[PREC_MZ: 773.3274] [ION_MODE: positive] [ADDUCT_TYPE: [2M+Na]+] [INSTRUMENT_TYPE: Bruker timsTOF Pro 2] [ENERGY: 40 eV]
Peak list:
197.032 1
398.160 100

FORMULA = C21H21N5O2
FRAGMENTS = 398.160 C21H21N5NaO2+
RDBE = 14
